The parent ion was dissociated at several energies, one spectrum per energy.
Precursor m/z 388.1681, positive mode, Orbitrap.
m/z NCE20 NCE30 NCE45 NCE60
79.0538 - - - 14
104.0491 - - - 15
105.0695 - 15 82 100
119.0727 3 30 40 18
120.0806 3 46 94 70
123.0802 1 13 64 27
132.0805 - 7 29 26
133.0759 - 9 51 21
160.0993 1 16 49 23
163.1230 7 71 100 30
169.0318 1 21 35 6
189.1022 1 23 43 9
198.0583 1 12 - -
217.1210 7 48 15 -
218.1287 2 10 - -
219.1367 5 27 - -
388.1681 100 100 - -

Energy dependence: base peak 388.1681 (C20H26N3O3S+) at low CE -> 105.0695 (C8H9+) at high CE.
Question: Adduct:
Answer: [M+H]+
Question: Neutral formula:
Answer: C20H25N3O3S
Question: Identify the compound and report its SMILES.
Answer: Cc1ccc(C)c(S(=O)(=O)NCC(=O)N2CCN(c3ccccc3)CC2)c1
